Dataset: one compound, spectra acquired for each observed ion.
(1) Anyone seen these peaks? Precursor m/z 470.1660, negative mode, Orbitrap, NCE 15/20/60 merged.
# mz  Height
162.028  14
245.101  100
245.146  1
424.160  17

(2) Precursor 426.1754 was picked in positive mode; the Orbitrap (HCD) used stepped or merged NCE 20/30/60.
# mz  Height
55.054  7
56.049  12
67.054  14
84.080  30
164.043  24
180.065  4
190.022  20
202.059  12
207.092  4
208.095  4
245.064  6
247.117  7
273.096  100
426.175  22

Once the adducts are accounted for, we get 425.1678 from 470.1660 as [M+HCOO]-, 425.1681 from 426.1754 as [M+H]+.
Question: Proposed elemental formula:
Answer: C19H22F3N5O3
Question: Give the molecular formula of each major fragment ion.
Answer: from the [M+HCOO]- precursor, 424.160 C19H21F3N5O3-
Question: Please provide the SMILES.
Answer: COc1ccc(NC(=O)N2CCC(Nc3cc(C(F)(F)F)ncn3)CC2)cc1OC
